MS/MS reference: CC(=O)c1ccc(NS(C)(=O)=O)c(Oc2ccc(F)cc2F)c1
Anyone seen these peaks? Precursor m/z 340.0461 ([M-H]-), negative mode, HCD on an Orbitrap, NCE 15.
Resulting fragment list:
strong (>30%): 242.0615 320.0386 340.0445
medium (5-30%): 78.9857 241.0540 262.0676
